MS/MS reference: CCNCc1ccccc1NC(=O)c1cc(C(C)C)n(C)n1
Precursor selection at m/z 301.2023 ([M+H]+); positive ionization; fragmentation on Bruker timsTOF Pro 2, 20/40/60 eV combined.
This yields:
medium, 5–30 %	106.066 [C7H8N+] 108.069 [C6H8N2+] 136.064 [C7H8N2O+] 137.108 [C8H13N2+] 301.202 [C17H25N4O+]
tall, > 30 %	132.045 [C8H6NO+] 151.088 [C8H11N2O+] 256.145 [C15H18N3O+]
